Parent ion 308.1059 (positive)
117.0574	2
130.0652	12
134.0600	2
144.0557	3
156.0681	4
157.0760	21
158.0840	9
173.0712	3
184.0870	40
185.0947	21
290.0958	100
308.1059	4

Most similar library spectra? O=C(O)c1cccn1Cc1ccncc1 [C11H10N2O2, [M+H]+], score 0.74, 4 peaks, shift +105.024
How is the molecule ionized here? [M+H]+
Which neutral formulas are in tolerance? C14H17N3O3S (-1.4 ppm), C8H20Cl2FN5O2 (+2.7 ppm), C14H14F5NO (-3.0 ppm), C22H13NO (-3.6 ppm), C14H20ClF2NS (+4.3 ppm); 25 CHNOPSFCl formulas within 5 ppm
Composition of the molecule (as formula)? C14H17N3O3S
Losses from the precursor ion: H2O (water) to 290.0958
Putative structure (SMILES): O=S(=O)(NCC(O)c1ccc(-n2cccn2)cc1)C1CC1
MS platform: Orbitrap ID-X
Which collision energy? stepped or merged NCE 15/20/60
